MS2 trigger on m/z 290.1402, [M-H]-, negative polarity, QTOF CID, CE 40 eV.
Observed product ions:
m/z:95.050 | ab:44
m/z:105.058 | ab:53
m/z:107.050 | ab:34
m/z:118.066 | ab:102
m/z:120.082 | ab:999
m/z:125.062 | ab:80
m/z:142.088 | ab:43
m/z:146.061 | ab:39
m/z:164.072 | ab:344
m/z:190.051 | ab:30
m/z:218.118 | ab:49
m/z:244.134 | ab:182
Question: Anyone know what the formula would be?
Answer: C16H21NO4
Question: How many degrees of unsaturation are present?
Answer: 7
Question: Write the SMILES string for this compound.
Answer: O=C(O)CCc1cccc(NC(=O)CC2CCCCO2)c1
